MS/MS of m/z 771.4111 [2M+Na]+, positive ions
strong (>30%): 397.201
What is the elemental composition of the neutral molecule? C23H26N4O
PRECURSOR_FORMULA: C46H52N8NaO2+
Instrument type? Bruker timsTOF Pro 2
Which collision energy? 40 eV
Collision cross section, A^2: 289.2
